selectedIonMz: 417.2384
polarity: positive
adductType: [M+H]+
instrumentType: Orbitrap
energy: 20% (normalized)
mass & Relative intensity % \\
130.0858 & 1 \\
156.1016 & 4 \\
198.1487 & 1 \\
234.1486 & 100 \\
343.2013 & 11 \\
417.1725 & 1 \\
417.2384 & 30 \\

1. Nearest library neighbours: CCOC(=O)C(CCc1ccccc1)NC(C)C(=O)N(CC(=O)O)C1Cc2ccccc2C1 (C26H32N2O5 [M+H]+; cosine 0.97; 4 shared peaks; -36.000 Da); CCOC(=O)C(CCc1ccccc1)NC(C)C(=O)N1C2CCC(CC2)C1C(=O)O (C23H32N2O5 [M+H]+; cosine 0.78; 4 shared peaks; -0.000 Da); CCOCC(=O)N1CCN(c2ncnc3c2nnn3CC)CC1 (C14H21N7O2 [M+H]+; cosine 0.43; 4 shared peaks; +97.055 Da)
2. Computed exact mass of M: 416.2311
3. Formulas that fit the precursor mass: C23H32N2O5 (0.0 ppm), C20H33FN2O6 (-2.7 ppm), C20H39ClF2O2S (-3.9 ppm), C21H37FN2OS2 (-4.8 ppm); 43 CHNOPSFCl formulas within 5 ppm
4. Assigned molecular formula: C23H32N2O5
5. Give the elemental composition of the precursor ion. C23H33N2O5+
6. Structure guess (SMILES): CCOC(=O)C(CCc1ccccc1)NC(C)C(=O)N1C(C(=O)O)CC2CCCC21
7. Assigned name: Ramipril (Altace)
